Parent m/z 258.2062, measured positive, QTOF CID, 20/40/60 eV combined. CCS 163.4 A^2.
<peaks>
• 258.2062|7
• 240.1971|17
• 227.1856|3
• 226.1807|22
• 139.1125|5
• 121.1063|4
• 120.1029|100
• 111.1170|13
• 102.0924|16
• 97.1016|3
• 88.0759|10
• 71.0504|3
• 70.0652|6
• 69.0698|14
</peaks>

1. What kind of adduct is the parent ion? [M+H]+
2. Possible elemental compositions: C14H27NO3 (-0.7 ppm), C10H23N7O (+9.8 ppm)
3. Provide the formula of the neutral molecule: C14H27NO3
4. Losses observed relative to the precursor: H2O (water) to 240.1971, CH4O (methanol) to 226.1807
5. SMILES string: C1(CC(=O)N(C)CC(O)COC)CCCCCC1
